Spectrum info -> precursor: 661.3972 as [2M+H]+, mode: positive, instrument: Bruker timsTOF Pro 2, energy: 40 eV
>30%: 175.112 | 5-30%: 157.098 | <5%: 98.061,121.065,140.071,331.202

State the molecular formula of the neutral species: C19H26N2O3. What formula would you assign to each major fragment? 175.112 C12H15O+; 157.098 C7H13N2O2+. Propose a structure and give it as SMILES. COc1ccc(C2(NC(=O)CC3CCCC(=O)N3)CCCC2)cc1.
